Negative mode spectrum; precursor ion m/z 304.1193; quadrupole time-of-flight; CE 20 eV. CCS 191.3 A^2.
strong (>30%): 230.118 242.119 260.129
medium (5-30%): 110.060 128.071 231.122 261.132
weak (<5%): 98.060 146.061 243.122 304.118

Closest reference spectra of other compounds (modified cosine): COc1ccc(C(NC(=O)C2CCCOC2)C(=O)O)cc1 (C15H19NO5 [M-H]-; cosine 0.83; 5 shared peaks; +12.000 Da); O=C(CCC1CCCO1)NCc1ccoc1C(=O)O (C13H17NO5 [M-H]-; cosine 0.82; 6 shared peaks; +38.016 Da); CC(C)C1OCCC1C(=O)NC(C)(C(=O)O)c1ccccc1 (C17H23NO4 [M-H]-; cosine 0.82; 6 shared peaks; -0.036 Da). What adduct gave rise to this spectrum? [M-H]-. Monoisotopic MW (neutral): 305.1263. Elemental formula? C16H19NO5. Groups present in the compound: carboxylic acid, amide, benzene ring. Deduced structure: O=C(CC1CCCO1)NC(C(=O)O)c1ccc2c(c1)CCO2. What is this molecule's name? 2-(2,3-dihydro-1-benzofuran-5-yl)-2-[2-(oxolan-2-yl)acetamido]acetic acid.
